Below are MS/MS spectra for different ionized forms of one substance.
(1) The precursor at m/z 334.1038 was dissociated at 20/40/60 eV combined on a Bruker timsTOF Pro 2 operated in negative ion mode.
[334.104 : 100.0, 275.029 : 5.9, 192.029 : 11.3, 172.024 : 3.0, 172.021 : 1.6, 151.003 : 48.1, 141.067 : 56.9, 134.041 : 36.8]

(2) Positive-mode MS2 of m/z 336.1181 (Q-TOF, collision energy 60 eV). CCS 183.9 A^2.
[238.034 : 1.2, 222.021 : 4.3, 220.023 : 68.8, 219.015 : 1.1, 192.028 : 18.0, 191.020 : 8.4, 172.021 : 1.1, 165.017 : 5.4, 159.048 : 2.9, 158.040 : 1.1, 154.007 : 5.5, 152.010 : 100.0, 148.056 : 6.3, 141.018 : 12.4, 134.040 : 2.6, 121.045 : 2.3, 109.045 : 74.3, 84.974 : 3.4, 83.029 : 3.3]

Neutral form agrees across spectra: 335.1111 from 334.1038 as [M-H]-; 335.1108 from 336.1181 as [M+H]+.
Neutral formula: C16H18FN3O2S. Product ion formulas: from the [M-H]- precursor, 192.029 C10H7FNS-, 141.067 C6H9N2O2-. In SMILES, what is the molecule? Fc1ccccc1Cc1nc(C(=O)NCC(=O)NC(C)C)cs1. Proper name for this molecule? 2-({2-[(2-fluorophenyl)methyl]-1,3-thiazol-4-yl}formamido)-N-(propan-2-yl)acetamide.
